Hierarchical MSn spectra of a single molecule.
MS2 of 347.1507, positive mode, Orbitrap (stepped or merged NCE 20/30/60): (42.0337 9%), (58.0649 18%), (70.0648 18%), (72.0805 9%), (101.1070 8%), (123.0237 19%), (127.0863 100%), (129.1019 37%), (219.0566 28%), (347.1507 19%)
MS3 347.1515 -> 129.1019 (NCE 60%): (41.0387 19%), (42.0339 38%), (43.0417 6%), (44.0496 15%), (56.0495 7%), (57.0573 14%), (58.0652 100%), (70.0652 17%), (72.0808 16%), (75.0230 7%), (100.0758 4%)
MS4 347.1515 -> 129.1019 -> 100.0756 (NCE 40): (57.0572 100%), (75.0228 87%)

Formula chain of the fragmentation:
C17H20FN4O3+ -(C11H7FN2O2)-> C6H13N2O+ -(CH3N)-> C5H10NO+
ADDUCT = [M+H]+
FORMULA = C17H19FN4O3
SMILES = O=C(Nc1noc(-c2ccccc2F)c1C)N1CC(=O)N(C)C(C)C1
